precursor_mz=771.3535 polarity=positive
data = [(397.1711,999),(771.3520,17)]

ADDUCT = [2M+Na]+
NEUTRAL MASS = 374.1817
FORMULA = C18H25F3N2O3
PRECURSOR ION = C36H50F6N4NaO6+
INSTRUMENT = Bruker timsTOF Pro 2
COLLISION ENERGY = 20/40/60 eV combined
CCS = 263.3
